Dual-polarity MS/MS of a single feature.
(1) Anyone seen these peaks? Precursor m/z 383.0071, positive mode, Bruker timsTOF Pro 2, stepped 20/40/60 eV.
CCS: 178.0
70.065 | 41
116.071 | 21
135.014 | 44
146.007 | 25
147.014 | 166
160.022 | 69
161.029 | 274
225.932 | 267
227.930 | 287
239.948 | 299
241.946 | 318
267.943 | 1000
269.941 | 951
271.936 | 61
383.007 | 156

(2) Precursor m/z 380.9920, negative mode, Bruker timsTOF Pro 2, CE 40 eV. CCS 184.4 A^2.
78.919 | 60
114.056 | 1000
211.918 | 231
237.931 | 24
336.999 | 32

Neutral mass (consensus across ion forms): 381.9998 from 383.0071 as [M+H]+; 381.9993 from 380.9920 as [M-H]-
FORMULA: C15H15BrN2O3S
FRAGMENTS: from the [M-H]- precursor, 336.999 C14H14BrN2OS-, 211.918 C7H3BrNS-, 114.056 C5H8NO2-, 78.919 Br-
SMILES: s1c(CCC(=O)N2CCCC2C(=O)O)nc2cc(Br)ccc12
